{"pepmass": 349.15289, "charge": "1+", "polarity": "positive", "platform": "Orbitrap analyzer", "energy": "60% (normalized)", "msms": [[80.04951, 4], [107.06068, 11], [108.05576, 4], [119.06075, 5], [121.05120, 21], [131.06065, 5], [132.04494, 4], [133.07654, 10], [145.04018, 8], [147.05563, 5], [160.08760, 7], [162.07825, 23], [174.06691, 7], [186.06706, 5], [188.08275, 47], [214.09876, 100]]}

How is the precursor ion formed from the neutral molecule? [M+H]+
Neutral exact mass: 348.1447
Parent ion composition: C17H17N8O+
Label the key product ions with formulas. 214.09876 C12H12N3O+, 188.08275 C10H10N3O+, 162.07825 C7H8N5+, 133.07654 C8H9N2+, 121.05120 C5H5N4+
Fragment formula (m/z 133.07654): C8H9N2+
Neutral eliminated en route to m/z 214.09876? C5H5N5
What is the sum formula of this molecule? C17H16N8O
DBE: 14
Detected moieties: piperazine; furan
Enter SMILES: c1coc(-c2ccc(N3CCN(c4ccc5nncn5n4)CC3)nn2)c1
